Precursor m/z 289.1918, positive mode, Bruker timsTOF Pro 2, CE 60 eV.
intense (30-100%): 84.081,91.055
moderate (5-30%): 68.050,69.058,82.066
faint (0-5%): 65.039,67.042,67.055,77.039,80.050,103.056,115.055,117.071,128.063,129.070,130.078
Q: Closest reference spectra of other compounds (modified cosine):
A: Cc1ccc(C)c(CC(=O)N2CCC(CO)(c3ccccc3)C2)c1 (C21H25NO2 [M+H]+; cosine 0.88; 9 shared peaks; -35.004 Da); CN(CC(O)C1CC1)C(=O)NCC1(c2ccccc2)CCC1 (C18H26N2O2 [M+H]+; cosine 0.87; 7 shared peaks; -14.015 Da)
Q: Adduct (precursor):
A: [M+H]+
Q: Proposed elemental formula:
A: C17H24N2O2
Q: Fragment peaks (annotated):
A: 115.055 C9H7+; 91.055 C7H7+; 84.081 C5H10N+; 82.066 C5H8N+; 69.058 C4H7N+; 68.050 C4H6N+; 65.039 C5H5+
Q: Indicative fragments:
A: 91.055 = benzyl/tropylium
Q: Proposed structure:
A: CC1(O)CCN(C(=O)NCC2CC(c3ccccc3)C2)C1
